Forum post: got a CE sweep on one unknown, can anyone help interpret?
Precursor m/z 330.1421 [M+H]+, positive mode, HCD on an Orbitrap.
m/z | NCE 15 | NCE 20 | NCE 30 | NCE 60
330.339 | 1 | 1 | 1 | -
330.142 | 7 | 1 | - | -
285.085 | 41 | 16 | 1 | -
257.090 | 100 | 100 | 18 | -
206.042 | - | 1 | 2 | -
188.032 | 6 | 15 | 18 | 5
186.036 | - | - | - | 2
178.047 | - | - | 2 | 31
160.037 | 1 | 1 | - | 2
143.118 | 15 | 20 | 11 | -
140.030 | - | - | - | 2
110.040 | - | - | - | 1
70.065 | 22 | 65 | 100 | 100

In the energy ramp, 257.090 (C12H12F3N2O+) starts as the base peak and 70.065 (C4H8N+) ends as it.
Peak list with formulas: 285.085 C13H12F3N2O2+, 257.090 C12H12F3N2O+, 188.032 C8H5F3NO+, 143.118 C7H15N2O+, 70.065 C4H8N+. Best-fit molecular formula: C15H18F3N3O2. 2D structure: CN(C)C(=O)C1CCCN1C(=O)Cc1cccc(C(F)(F)F)n1.
